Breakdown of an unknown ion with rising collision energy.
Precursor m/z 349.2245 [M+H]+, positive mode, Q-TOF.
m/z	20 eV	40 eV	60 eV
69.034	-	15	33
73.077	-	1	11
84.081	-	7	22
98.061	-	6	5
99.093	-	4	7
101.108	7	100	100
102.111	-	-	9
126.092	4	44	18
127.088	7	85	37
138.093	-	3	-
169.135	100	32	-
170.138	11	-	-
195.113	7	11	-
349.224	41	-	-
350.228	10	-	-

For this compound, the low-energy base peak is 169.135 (C9H17N2O+) and the high-energy base peak is 101.108 (C5H13N2+).
1. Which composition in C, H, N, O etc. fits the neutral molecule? C18H28N4O3
2. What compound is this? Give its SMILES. Cc1noc(C)c1C(C)CNC(=O)N1CCCN(C(=O)C2CC2)CC1
